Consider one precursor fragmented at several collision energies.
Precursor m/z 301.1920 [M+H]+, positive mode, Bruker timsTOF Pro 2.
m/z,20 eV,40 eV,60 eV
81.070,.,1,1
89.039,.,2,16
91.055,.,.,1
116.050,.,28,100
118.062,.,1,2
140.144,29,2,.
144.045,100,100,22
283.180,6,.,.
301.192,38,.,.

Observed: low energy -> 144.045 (C9H6NO+) base peak; high energy -> 116.050 (C8H6N+) base peak.
1. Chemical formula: C18H24N2O2
2. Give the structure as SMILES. CC(C)CC1(CO)CCCN1C(=O)c1ccc2cc[nH]c2c1
